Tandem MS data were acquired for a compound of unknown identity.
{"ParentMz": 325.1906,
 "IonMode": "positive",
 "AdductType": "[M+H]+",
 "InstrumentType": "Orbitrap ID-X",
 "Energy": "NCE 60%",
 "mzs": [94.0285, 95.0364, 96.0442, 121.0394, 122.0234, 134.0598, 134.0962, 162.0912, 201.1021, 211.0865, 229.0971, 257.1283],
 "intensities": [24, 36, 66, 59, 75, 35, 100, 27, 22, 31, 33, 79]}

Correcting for [M+H]+, the parent compound comes out at 325.1906 - 1.0073 = 324.1833 Da.
Candidate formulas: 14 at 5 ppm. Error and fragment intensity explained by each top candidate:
C20H24N2O2 -1.4 ppm, 100%
C13H21FN8O +3.4 ppm, 63%
C17H25FN2O3 -4.9 ppm, 72%
Scoring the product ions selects C20H24N2O2 (mass error -1.4 ppm, RDBE 10).
Reading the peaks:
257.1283 C15H17N2O2+, loss of C5H8
229.0971 C13H13N2O2+, loss of C7H12
134.0962 C9H12N+, loss of C11H13NO2
134.0598 C8H8NO+, loss of C12H17NO
122.0234 C6H4NO2+, loss of C14H21N
96.0442 C5H6NO+, loss of C15H19NO
95.0364 C5H5NO+, loss of C15H20NO
Q: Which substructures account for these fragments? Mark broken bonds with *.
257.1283 *Oc1cc(C(=O)N(CC)c2ccccc2C)ccn1
229.0971 *Oc1cc(C(=O)N(*)c2ccccc2C)ccn1
134.0962 *N(CC)c1ccccc1C
134.0598 *C(=O)N(*)c1ccccc1C
The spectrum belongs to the C20H24N2O2 compound CCN(C(=O)c1ccnc(OC2CCCC2)c1)c1ccccc1C.
